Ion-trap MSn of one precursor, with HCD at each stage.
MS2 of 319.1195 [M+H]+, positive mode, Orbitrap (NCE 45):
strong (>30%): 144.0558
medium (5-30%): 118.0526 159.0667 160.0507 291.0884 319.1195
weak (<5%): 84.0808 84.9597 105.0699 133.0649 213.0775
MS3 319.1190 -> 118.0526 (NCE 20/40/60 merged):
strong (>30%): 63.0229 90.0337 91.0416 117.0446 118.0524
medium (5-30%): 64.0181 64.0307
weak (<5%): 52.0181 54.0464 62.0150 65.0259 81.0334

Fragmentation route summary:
C18H15N4O2+ -(C11H9N2O2)-> C7H6N2+
From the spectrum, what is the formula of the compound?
C18H14N4O2
Translate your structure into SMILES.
c1ccc2c(c1)OCCC2c1nc(-c2ccc3nc[nH]c3c2)no1
